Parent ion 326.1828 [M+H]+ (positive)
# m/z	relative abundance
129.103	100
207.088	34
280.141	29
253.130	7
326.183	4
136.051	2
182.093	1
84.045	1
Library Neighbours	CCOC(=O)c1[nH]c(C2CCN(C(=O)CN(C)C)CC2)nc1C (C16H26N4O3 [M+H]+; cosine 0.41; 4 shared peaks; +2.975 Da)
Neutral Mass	325.1750
Candidate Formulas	C14H23N5O4 (+1.6 ppm), C12H25F2N5OS (+2.3 ppm), C13H28ClN3O4 (-4.0 ppm), C16H30Cl2FN (+4.9 ppm), C14H28FNO4S (+9.9 ppm); 25 CHNOPSFCl formulas within 10 ppm
Formula	C14H23N5O4
Fragments	280.141 C12H18N5O3+; 253.130 C11H17N4O3+; 207.088 C9H11N4O2+; 129.103 C6H13N2O+
Smiles	CCOC(=O)c1cnn(C)c1NC(=O)CN(C)CC(=O)N(C)C
Instrument	Bruker timsTOF Pro 2
Collision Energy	20 eV
Ccs	178.5
